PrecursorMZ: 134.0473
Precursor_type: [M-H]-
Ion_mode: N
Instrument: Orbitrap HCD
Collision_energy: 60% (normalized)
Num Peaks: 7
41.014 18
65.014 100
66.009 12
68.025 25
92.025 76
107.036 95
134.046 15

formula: C5H5N5
precursor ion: C5H4N5-
groups: imidazole; pyrimidine
smiles: Nc1ncnc2nc[nH]c12
name: adenine
reported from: Homo sapiens, Escherichia coli, Caenorhabditis elegans and others
